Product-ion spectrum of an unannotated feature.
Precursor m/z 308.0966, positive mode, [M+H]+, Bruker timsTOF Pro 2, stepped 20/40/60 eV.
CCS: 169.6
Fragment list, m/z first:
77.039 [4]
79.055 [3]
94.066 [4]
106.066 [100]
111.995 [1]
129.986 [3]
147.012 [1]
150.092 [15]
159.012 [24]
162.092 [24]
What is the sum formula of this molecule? C15H15ClFN3O. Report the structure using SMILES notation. CCNC(=O)c1ccc(CNc2ncc(Cl)cc2F)cc1.
